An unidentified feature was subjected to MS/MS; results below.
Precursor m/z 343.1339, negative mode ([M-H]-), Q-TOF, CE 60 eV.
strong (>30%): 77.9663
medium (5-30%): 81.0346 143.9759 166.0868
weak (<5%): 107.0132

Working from [M-H]-: M = 343.1339 + 1.0073 = 344.1412 Da.
With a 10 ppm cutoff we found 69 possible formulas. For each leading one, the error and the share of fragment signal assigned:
C14H22FN4O3P -0.5 ppm, 100%
C15H22ClFN4O2 -1.0 ppm, 100%
C15H24N2O5S +1.7 ppm, 100%
C9H25N6O4PS +4.7 ppm, 100%
C13H21FN6O2S -5.5 ppm, 100%
Equal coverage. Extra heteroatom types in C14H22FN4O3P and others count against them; C15H24N2O5S stands (+1.7 ppm, RDBE 5).
The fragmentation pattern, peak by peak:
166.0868 C9H12NO2-, loss of C6H11NO3S
143.9759 C4H2NO3S-, loss of C11H21NO2
81.0346 C5H5O-, loss of C10H18N2O4S
77.9663 NO2S-, loss of C15H23NO3
Annotation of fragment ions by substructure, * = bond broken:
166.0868 *c1cc(C(=O)N(*)CCC)c(C)o1
143.9759 *c1cc(S(N)(=O)=O)oc1*
81.0346 *c1cc(*)c(C)o1
77.9663 *S(N)(=O)=O
The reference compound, CCCN(CC1CCCCO1)C(=O)c1cc(S(N)(=O)=O)oc1C, has the formula C15H24N2O5S.
